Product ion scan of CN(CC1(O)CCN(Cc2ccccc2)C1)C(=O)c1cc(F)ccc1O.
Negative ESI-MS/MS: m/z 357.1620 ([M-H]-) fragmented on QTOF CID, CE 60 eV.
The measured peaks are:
strong (>30%): 110.018 111.026
medium (5-30%): 91.020 138.012 168.047
weak (<5%): 124.034 139.021 149.028 165.022 167.039
Ion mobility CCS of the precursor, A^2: 189.2
